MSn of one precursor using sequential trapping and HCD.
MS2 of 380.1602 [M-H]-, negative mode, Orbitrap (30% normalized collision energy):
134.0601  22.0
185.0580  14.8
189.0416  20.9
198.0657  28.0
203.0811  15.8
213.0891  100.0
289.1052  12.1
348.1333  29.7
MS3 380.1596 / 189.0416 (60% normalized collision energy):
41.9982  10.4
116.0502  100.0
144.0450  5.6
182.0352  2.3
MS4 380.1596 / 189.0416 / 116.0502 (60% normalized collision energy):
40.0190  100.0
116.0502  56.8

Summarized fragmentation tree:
C21H22N3O4-, minus C11H15N2O gives C10H7NO3-, minus C2HO3 gives C8H6N-
FORMULA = C21H23N3O4
SMILES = O=C(NC(Cc1ccccc1)C(=O)OC)c1cc(C(C)C)nc2onc(C)c12
NAME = EiM08-20111
